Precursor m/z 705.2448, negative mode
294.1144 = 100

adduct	[2M-H]-
formula	C20H19NO5
precursor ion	C40H37N2O10-
fragments	294.1144 C18H16NO3-
smiles	O=C(O)COc1ccc(C(=O)N2CCC3(C2)OCc2ccccc23)cc1
name	2-[4-({3H-spiro[2-benzofuran-1,3'-pyrrolidin]-1'-yl}carbonyl)phenoxy]acetic acid
instrument	Bruker timsTOF Pro 2
collision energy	60 eV
ccs	251.7
